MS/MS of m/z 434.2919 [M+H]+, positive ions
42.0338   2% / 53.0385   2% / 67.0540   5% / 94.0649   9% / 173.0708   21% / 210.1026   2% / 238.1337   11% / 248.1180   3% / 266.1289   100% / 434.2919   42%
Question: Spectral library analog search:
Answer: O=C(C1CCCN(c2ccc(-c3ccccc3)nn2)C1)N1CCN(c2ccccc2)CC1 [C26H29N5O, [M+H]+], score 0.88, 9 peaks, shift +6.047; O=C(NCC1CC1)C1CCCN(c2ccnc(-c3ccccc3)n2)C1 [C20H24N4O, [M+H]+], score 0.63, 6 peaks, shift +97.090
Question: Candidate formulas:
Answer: C26H35N5O (+1.1 ppm), C18H36F5N5O (+1.4 ppm), C23H41F2NO2S (+4.7 ppm); 19 CHNOPSFCl formulas within 5 ppm
Question: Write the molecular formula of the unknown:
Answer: C26H35N5O
Question: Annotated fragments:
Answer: 266.1289 C16H16N3O+; 238.1337 C15H16N3+; 173.0708 C10H9N2O+
Question: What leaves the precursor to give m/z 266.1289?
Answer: C10H20N2
Question: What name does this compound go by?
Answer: 3-[3-(4-CYCLOHEXYLPIPERAZINE-1-CARBONYL)PIPERIDIN-1-YL]-6-PHENYLPYRIDAZINE
Question: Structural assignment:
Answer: O=C(C1CCCN(c2ccc(-c3ccccc3)nn2)C1)N1CCN(C2CCCCC2)CC1
Question: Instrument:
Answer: Orbitrap ID-X
Question: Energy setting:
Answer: stepped or merged NCE 20/30/60
